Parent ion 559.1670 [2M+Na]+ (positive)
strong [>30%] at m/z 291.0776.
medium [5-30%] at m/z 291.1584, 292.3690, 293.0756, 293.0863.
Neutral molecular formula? C12H16N2O3S
Instrument: Bruker timsTOF Pro 2
Collision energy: 40 eV
Collision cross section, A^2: 219.4
